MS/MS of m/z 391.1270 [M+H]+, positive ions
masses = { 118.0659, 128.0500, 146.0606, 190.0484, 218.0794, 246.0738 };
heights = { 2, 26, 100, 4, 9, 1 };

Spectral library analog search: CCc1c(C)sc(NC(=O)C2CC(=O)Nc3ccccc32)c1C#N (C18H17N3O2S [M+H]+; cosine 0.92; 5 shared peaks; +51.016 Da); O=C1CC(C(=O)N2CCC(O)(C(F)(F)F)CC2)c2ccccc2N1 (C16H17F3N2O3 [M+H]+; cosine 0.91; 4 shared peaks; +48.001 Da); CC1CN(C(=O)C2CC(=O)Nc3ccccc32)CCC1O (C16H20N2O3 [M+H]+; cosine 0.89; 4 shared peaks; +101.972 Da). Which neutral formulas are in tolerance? C14H25ClF2N2O4S (+1.4 ppm), C20H17F3N2O3 (+1.5 ppm), C18H19F5N2S (+2.1 ppm), C13H20F2N8S2 (-5.9 ppm), C17H19ClF4N4 (-9.5 ppm); 154 CHNOPSFCl formulas within 10 ppm. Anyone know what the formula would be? C20H17F3N2O3. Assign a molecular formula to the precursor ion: C20H18F3N2O3+. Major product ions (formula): 218.0794 C10H11F3NO+, 190.0484 C8H7F3NO+, 128.0500 C9H6N+. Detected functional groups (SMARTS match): amide; lactam; benzene ring; trifluoromethyl. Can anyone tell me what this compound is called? 4-[6-(trifluoromethoxy)-1,2,3,4-tetrahydroquinoline-1-carbonyl]-1,2,3,4-tetrahydroquinolin-2-one. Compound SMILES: O=C1CC(C(=O)N2CCCc3cc(OC(F)(F)F)ccc32)c2ccccc2N1. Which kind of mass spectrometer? Bruker timsTOF Pro 2. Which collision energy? 40 eV. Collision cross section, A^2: 183.8.
